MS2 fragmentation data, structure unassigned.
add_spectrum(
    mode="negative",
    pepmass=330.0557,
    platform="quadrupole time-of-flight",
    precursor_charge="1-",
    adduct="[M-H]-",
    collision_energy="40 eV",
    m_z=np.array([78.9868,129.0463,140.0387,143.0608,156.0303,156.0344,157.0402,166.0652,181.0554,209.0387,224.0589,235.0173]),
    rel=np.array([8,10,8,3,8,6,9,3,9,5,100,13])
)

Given [M-H]-, one obtains M = 330.0557 + 1.0073 = 331.0630 Da.
We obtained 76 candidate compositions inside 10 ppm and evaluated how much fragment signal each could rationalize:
C15H13N3O4S +0.9 ppm, 100%
C14H11FN5O2P -1.4 ppm, 100%
C12H14FN3O5S -2.5 ppm, 100%
C10H14ClN7O2S +3.5 ppm, 100%
C9H14N7O3PS +4.0 ppm, 100%
Candidate C15H13N3O4S preferred (+0.9 ppm, RDBE 11); candidates such as C14H11FN5O2P achieve the same coverage only with more heteroatom kinds.
Subformula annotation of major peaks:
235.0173 C10H7N2O3S-, loss of C5H5NO
209.0387 C9H9N2O2S-, loss of C6H3NO2
78.9868 CH3O2S-, loss of C14H9N3O2
Candidate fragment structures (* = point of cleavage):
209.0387 *c1cnn(-c2ccccc2S(*)(=O)=O)c1
78.9868 *S(C)(=O)=O
With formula C15H13N3O4S, the structure that explains the spectrum is CS(=O)(=O)c1ccccc1-n1cc(NC(=O)c2ccoc2)cn1.
